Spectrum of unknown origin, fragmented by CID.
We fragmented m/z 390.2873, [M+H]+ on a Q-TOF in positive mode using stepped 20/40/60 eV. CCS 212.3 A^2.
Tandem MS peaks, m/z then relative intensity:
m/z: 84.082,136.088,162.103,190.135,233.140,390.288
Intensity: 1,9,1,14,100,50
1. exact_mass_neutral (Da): 389.2791
2. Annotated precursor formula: C21H36N5O2+
3. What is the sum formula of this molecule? C21H35N5O2
4. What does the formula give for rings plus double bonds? 7
5. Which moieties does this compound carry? aniline nitrogen; urea; piperidine; pyrimidine
6. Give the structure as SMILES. Cc1cc(N2CCC(NC(=O)N3CCC(OCC(C)C)CC3)CC2)nc(C)n1
